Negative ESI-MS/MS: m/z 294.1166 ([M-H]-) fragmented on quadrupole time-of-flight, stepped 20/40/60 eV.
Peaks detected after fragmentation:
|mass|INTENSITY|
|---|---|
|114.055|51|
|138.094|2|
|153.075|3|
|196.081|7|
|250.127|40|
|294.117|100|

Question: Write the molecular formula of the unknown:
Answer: C15H21NO3S
Question: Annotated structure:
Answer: s1c(C)cc(CCCC(=O)N2CCC(C(=O)O)C2)c1C
